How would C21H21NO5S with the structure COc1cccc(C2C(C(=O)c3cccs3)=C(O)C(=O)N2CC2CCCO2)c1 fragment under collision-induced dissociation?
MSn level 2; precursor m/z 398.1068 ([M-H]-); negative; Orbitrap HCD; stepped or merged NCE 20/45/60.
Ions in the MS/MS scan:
82.996=34
167.049=26
185.042=4
195.044=3
199.022=6
200.029=54
210.059=2
215.053=36
227.016=9
228.024=15
243.047=56
256.019=3
271.042=6
398.106=100
